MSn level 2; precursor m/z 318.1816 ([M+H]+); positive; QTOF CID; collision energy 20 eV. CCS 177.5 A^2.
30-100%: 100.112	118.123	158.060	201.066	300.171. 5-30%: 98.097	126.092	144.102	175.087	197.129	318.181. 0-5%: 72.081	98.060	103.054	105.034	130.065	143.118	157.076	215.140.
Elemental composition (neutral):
C17H23N3O3
Calculated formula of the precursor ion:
C17H24N3O3+
Determine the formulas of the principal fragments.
300.171 C17H22N3O2+, 201.066 C11H9N2O2+, 118.123 C6H16NO+
Observed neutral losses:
H2O (water) to 300.171
Inferred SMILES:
C(C)N(CC(C)(C)O)C(=O)NCc1coc(-c2ccccc2)n1
Name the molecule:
3-ethyl-3-(2-hydroxy-2-methylpropyl)-1-[(2-phenyl-1,3-oxazol-4-yl)methyl]urea
